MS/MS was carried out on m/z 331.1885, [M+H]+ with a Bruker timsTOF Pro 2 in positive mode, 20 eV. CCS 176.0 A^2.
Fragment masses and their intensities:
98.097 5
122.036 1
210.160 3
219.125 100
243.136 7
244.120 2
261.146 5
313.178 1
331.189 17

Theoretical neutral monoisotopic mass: 330.1804
Formula, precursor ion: C16H23N6O2+
Major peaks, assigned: 261.146 C12H17N6O+; 243.136 C12H15N6+; 219.125 C11H15N4O+
Composition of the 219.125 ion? C11H15N4O+
Precursor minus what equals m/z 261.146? C4H6O
Molecular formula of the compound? C16H22N6O2
Determine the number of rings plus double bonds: 9
Which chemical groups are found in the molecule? amide
Annotation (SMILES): CC(C)c1nc(C2CCCCCN2C(=O)c2nccnc2N)no1
